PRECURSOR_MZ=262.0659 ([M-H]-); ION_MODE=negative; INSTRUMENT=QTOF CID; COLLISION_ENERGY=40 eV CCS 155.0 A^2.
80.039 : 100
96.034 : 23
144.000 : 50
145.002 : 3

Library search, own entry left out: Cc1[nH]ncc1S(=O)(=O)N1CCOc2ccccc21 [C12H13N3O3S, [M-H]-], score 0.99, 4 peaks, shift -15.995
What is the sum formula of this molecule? C12H13N3O2S
Label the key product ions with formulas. 144.000 C4H4N2O2S-, 80.039 C4H4N2-
Determine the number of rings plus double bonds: 8
Moieties: aniline nitrogen, sulfonamide, benzene ring, pyrazole
Structure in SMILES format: Cc1[nH]ncc1S(=O)(=O)N1CCc2ccccc21
Which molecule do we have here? 1-[(5-methyl-1H-pyrazol-4-yl)sulfonyl]-2,3-dihydro-1H-indole
